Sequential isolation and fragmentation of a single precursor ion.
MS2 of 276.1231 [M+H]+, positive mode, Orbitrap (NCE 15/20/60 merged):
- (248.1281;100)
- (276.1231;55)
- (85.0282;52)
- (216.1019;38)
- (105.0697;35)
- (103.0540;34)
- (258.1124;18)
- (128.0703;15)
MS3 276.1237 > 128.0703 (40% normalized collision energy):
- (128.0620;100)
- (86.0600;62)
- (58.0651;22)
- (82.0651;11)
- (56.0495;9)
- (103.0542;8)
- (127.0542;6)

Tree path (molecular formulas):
C15H18NO4+ -(C9H8O2)-> C6H10NO2+
Q: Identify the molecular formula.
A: C15H17NO4
Q: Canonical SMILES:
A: O=C(O)CC1CN(C(=O)C2Cc3ccccc32)CCO1
